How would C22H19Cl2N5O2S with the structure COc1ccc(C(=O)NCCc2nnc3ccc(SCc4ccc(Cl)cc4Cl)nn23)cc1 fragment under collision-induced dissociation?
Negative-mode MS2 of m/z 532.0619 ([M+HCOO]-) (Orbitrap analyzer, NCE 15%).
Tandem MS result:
strong (>30%): 44.9977 296.1134 486.0539
